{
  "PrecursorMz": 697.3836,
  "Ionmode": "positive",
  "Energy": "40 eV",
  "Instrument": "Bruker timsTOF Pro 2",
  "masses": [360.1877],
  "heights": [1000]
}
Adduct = [2M+Na]+
Formula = C15H26F3N3O2
Precursor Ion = C30H52F6N6NaO4+
